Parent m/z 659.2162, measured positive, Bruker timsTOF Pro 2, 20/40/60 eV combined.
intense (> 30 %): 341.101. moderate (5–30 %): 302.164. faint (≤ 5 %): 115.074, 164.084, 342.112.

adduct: [2M+Na]+
formula: C15H15FN4O3
smiles: NC(=O)C1CC(O)CN1C(=O)c1cnn(-c2ccccc2F)c1
